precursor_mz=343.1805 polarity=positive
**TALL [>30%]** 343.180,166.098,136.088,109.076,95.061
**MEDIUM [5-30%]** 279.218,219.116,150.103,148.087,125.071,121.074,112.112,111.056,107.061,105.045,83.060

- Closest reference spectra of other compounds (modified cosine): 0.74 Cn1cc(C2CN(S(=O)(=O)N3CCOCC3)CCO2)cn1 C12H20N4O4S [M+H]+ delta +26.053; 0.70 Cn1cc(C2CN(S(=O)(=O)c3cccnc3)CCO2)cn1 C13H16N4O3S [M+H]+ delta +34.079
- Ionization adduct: [M+H]+
- Possible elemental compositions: C15H26N4O3S (+1.9 ppm), C13H23FN8S (-5.3 ppm), C16H27N2O4P (+7.0 ppm); 47 CHNOPSFCl formulas within 10 ppm
- Provide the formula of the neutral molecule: C15H26N4O3S
- Major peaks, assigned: 166.098 C8H12N3O+; 136.088 C7H10N3+; 109.076 C6H9N2+
- Number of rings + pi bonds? 5
- Putative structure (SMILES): C1C(C)CC(C)CN1S(=O)(=O)N1CCOC(c2cnn(C)c2)C1
- Instrument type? Bruker timsTOF Pro 2
- CE: 20/40/60 eV combined
- Collision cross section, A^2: 182.1
